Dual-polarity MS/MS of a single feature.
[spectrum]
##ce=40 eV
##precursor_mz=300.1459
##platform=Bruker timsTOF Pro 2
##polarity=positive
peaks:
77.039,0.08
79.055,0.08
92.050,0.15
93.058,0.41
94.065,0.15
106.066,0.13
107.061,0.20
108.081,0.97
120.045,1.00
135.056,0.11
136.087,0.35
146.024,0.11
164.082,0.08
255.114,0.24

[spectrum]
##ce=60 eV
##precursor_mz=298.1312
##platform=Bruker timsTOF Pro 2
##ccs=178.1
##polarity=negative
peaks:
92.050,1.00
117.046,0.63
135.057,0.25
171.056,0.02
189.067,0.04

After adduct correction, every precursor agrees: 299.1386 from 300.1459 as [M+H]+; 299.1385 from 298.1312 as [M-H]-.
1. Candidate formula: C15H17N5O2
2. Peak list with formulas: from the [M+H]+ precursor, 136.087 C7H10N3+, 120.045 C7H6NO+, 107.061 C6H7N2+, 93.058 C6H7N+, 92.050 C6H6N+
3. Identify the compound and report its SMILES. C1CC(C(=O)Nc2ccc(C(N)=O)cc2)Cc2c1nnn2C
